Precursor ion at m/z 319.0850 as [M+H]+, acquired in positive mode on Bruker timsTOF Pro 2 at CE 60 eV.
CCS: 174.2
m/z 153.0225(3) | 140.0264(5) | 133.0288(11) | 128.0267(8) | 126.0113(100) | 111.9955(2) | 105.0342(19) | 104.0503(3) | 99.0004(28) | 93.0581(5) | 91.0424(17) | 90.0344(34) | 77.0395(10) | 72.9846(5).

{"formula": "C16H15ClN2O3", "precursor_ion": "C16H16ClN2O3+", "fragments": "133.0288 C8H5O2+, 128.0267 C6H7ClN+, 126.0113 C6H5ClN+, 105.0342 C7H5O+, 93.0581 C6H7N+, 91.0424 C6H5N+, 90.0344 C6H4N+, 77.0395 C6H5+", "diagnostic_ions": "105.0342 = benzoyl, 77.0395 = phenyl", "name": "4-[(5-chloropyridin-3-yl)methyl]-2,3,4,5-tetrahydro-1,4-benzoxazepine-9-carboxylic acid", "smiles": "O=C(O)c1cccc2c1OCCN(Cc1cncc(Cl)c1)C2"}
